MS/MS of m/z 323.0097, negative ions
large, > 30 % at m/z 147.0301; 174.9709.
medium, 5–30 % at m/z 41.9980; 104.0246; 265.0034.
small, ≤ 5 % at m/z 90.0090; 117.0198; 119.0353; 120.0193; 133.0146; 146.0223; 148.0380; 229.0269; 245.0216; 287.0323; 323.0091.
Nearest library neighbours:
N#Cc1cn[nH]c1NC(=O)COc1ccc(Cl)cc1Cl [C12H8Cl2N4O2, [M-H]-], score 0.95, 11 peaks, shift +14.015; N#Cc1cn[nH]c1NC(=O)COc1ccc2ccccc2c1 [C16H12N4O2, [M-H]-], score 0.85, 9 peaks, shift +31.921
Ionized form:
[M-H]-
Formulas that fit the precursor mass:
C7H10ClF4N4O2P (+1.2 ppm), C13H10Cl2N4O2 (-3.4 ppm), C15H11F2O2PS (-4.8 ppm), C13H15Cl2FO2S (+4.9 ppm); 55 CHNOPSFCl formulas within 5 ppm
So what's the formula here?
C13H10Cl2N4O2
Which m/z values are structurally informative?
41.9980 = cyanate
Compound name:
N-(4-cyano-1H-pyrazol-5-yl)-2-(2,4-dichloro-6-methylphenoxy)acetamide
Output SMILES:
Cc1cc(Cl)cc(Cl)c1OCC(=O)Nc1[nH]ncc1C#N
Instrument:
Orbitrap ID-X
Energy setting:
30% (normalized)
